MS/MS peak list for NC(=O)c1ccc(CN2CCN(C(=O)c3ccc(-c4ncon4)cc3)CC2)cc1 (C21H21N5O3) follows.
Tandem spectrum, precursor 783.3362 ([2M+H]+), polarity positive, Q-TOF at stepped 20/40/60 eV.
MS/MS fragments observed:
134.0602 46
134.0710 22
173.0363 225
375.1446 108
392.1729 999
